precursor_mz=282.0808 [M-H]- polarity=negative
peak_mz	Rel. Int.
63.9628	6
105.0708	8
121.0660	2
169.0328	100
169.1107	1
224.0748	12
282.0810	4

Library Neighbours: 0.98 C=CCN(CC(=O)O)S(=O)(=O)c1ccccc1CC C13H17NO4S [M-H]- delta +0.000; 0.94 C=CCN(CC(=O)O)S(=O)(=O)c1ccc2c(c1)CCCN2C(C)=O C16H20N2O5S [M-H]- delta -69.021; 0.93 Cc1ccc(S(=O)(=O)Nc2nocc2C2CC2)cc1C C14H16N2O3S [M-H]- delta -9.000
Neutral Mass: 283.0878
Candidate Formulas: C13H17NO4S (+0.9 ppm), C11H19F2NOS2 (+1.6 ppm), C12H15FN3O2P (-1.8 ppm), C6H12ClF2N9 (+3.0 ppm), C14H18FNS2 (+5.7 ppm); 28 CHNOPSFCl formulas within 10 ppm
Formula: C13H17NO4S
Smiles: C=CCN(CC(=O)O)S(=O)(=O)c1ccc(C)c(C)c1
Instrument: Bruker timsTOF Pro 2
Collision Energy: 20/40/60 eV combined
Ccs: 165.6
